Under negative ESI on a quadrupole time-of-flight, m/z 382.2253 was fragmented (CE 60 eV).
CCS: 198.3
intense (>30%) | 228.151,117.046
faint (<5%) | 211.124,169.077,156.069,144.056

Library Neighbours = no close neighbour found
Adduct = [M-H]-
Candidate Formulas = C13H31ClFN9O (+0.4 ppm), C12H31FN9O2P (+0.9 ppm), C21H29N5O2 (+1.2 ppm), C17H37NO6S (-4.1 ppm); 34 CHNOPSFCl formulas within 10 ppm
Formula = C21H29N5O2
Precursor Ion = C21H28N5O2-
Fragments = 228.151 C14H18N3-; 211.124 C14H15N2-; 169.077 C11H9N2-; 117.046 C7H5N2-
Smiles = CC(=O)N1CC(CNC(=O)NC(c2nc3ccccc3[nH]2)C2CCCCC2)C1
